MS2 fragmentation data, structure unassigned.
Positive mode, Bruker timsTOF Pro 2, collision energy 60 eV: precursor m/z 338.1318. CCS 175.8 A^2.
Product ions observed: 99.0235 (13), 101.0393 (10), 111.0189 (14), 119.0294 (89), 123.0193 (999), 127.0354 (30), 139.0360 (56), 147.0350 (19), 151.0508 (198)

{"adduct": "[M+H]+", "formula": "C16H17F2N3O3", "smiles": "O(C)CC(NC(=O)c1cnn2c1OCCC2)c1ccc(F)c(F)c1"}
